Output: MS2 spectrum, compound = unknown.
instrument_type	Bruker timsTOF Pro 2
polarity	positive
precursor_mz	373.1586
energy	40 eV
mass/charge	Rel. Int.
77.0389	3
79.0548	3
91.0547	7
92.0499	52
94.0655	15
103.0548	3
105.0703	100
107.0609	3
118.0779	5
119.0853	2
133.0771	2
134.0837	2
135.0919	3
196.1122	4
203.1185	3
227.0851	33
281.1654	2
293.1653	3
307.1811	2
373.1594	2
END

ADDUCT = [M+H]+
FORMULA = C20H24N2O3S
SMILES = C(C(=O)N(Cc1cccnc1)C1CCS(=O)(=O)C1)C(C)c1ccccc1
